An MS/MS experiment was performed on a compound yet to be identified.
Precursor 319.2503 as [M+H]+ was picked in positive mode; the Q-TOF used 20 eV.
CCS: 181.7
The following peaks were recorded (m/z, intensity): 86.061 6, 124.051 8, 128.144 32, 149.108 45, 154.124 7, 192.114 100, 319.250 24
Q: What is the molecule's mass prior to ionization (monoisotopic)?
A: 318.2420
Q: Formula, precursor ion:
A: C18H31N4O+
Q: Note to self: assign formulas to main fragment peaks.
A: 192.114 C10H14N3O+, 154.124 C9H16NO+, 149.108 C9H13N2+, 128.144 C8H18N+, 124.051 C5H6N3O+, 86.061 C4H8NO+
Q: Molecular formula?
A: C18H30N4O
Q: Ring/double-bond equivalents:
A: 6
Q: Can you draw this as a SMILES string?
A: CC(C)N(CC1CCC1)C(=O)NCc1ccn(C2CCCC2)n1
